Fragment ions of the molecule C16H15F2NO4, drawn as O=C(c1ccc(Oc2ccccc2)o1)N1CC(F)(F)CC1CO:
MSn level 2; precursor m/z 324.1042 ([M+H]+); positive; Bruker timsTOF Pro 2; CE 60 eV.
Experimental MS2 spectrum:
77.0396 999
103.0548 485 C5H8FO+
111.0083 35
131.0498 356 C6H8FO2+
187.0395 165 C11H7O3+
Collision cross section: 171.3
